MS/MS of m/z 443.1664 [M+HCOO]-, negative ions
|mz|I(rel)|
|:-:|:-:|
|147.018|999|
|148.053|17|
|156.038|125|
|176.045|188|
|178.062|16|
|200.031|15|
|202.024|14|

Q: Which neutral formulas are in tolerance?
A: C17H21F3N6O2 (+1.0 ppm), C15H26F3N4O3P (-3.2 ppm), C9H26ClF3N10S (-5.3 ppm); 116 CHNOPSFCl formulas within 10 ppm
Q: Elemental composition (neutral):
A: C17H21F3N6O2
Q: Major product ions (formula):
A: 176.045 C6H5F3N3-; 147.018 C5H2F3N2-
Q: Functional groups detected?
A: urea; pyrazole; pyrimidine; trifluoromethyl
Q: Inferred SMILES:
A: CC(C)n1cc(C2OCCC2NC(=O)NCc2cnc(C(F)(F)F)nc2)cn1
Q: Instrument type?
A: Bruker timsTOF Pro 2
Q: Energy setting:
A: 60 eV
Q: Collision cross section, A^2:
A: 201.5
